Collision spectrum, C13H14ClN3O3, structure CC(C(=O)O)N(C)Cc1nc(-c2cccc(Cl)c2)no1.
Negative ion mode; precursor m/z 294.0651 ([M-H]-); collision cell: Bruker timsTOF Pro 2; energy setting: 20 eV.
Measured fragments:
LOW (0-5%): 251.061	171.055	136.001	101.074	97.040	96.034
MID (5-30%): 294.067	207.032	206.024	192.008	153.022	135.996	129.067	114.055	84.046	73.030
HIGH (30-100%): 250.076	113.072	111.056
Ion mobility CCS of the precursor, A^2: 177.5
